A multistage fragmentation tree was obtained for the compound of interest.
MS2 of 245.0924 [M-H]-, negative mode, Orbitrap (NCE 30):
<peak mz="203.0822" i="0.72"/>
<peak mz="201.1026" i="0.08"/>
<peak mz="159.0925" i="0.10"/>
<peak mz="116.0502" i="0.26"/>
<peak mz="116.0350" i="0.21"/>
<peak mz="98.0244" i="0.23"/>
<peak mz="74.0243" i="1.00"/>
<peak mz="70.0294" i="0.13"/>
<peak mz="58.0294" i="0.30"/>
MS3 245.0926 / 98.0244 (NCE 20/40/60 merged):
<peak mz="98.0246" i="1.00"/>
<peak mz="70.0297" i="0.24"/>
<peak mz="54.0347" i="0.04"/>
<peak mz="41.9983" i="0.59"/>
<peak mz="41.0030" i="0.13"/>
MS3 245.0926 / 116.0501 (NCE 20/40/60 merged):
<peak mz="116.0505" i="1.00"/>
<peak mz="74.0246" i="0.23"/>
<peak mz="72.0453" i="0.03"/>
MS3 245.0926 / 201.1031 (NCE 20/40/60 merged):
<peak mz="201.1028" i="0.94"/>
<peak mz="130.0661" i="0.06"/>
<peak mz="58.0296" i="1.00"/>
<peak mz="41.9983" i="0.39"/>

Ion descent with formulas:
C13H13N2O3-, minus C9H9NO gives C4H4NO2-
C13H13N2O3-, minus C5H7NO3 gives C8H6N-
C13H13N2O3-, minus CO2 gives C12H13N2O-
Formula	C13H14N2O3
Smiles	c12ccccc1c(CC(NC(C)=O)C(=O)O)c[nH]2
Name	N-Acetyl-L-tryptophan
